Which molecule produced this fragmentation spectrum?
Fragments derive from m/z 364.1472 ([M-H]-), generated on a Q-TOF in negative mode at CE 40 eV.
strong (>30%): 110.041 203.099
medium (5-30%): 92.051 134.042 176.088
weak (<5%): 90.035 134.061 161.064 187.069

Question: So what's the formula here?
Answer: C21H20FN3O2
Question: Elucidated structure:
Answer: n1(-c2ccc(F)cc2)ncc(C(=O)Nc2ccc3c(c2)COC3)c1C(C)C
